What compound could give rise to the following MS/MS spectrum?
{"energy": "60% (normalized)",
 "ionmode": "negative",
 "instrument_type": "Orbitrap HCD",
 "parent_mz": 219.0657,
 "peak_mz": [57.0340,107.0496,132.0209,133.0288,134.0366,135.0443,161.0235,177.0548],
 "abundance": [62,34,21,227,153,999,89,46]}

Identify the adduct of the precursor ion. [M-H]-. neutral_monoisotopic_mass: 220.0736. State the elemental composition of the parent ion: C12H11O4-. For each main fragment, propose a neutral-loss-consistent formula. 177.0548 C10H9O3-; 135.0443 C8H7O2-; 134.0366 C8H6O2-; 133.0288 C8H5O2-; 107.0496 C7H7O-; 57.0340 C3H5O-. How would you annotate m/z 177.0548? C10H9O3-. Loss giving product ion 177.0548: C2H2O. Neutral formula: C12H12O4. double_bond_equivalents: 7. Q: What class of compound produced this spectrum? Phenols. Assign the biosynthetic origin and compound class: Shikimates and Phenylpropanoids / Diarylheptanoids / Linear diarylheptanoids. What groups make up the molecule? ketone, phenol, benzene ring. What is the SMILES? CC(=O)C=C(O)C=Cc1ccc(O)c(O)c1. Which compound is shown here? hispolon.
